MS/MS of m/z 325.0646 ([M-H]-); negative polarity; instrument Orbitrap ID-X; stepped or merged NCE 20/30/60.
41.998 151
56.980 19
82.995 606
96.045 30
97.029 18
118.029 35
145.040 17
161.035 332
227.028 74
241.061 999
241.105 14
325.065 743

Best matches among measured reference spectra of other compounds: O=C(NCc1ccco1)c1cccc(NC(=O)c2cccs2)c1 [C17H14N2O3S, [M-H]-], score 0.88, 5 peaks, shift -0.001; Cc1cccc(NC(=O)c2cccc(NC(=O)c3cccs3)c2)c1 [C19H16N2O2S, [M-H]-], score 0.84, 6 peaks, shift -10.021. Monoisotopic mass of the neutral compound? 326.0725. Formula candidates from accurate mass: C9H18N4O5S2 (0.0 ppm), C17H14N2O3S (-2.0 ppm), C12H14F4N2O2S (+2.0 ppm), C25H10O (-4.0 ppm); 47 CHNOPSFCl formulas within 5 ppm. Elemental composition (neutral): C17H14N2O3S. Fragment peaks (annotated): 241.061 C13H9N2O3-, 227.028 C12H7N2OS-, 161.035 C8H5N2O2-, 82.995 C4H3S-, 41.998 CNO-. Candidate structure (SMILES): c1(CNC(=O)c2ccccc2NC(=O)c2cccs2)ccco1.
